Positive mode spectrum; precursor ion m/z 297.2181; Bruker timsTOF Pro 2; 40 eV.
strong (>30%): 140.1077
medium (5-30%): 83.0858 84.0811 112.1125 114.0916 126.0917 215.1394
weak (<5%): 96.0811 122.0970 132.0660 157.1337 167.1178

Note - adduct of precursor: [M+H]+
What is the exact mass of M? 296.2100
Suggest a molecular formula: C16H28N2O3
Q: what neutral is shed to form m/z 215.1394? C6H10
Resolved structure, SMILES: O=C(COC1CCCCC1)NCC1CN2CCCC2CO1
